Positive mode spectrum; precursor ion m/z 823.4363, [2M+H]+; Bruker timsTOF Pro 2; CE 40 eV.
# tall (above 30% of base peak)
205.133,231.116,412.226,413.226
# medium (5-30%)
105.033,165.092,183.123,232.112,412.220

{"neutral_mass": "411.2158", "formula": "C23H29N3O4", "fragments": "205.133 C12H17N2O+; 165.092 C10H13O2+; 105.033 C7H5O+", "name": "1-(1-benzoylpiperidin-4-yl)-3-[2-(3,4-dimethoxyphenyl)ethyl]urea", "smiles": "COc1ccc(CCNC(=O)NC2CCN(C(=O)c3ccccc3)CC2)cc1OC"}
